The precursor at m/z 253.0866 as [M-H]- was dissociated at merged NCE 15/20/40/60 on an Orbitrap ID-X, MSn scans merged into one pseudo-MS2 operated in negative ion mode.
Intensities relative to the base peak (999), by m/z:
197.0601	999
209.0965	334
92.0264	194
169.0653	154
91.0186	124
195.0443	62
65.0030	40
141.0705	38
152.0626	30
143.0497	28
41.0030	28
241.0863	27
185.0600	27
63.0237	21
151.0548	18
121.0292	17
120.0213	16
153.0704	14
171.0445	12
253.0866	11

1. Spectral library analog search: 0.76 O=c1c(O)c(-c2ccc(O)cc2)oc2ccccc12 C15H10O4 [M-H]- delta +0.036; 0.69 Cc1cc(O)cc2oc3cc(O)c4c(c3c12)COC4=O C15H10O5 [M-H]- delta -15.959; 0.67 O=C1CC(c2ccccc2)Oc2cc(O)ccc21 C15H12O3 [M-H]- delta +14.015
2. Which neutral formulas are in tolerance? C16H14O3 (-1.6 ppm), C11H23ClS2 (+3.6 ppm), C9H20ClN2O2P (-4.8 ppm); 13 CHNOPSFCl formulas within 5 ppm
3. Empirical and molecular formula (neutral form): C16H14O3
4. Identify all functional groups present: carboxylic acid, ketone, benzene ring
5. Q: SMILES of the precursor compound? C(C)(C(=O)O)c1cccc(C(=O)c2ccccc2)c1
